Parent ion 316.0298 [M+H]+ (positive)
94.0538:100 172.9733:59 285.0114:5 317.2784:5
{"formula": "C11H14BrN3O3", "fragments": "285.0114 C10H12BrN3O2+, 94.0538 C5H6N2+", "smiles": "O=C(Nc1ccncc1Br)NC1(CO)CCOC1", "instrument": "Bruker timsTOF Pro 2", "collision_energy": "60 eV", "ccs": "190.2"}
